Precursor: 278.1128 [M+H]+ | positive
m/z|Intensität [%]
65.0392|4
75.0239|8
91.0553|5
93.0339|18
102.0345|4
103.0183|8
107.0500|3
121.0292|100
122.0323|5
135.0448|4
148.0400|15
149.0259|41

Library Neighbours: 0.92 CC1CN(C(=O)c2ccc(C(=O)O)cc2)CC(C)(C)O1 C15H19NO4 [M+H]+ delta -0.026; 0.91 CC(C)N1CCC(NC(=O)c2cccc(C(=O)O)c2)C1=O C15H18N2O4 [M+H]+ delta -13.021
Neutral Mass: 277.1063
Formula: C13H15N3O4
Fragments: 148.0400 C8H6NO2+, 121.0292 C7H5O2+, 93.0339 C6H5O+
Groups: carboxylic acid; amide; urea; benzene ring; pyrrolidine
Smiles: N(C(=O)c1cccc(C(=O)O)c1)C1CCN(C(N)=O)C1
Instrument: Bruker timsTOF Pro 2
Collision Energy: 60 eV
Ccs: 167.1
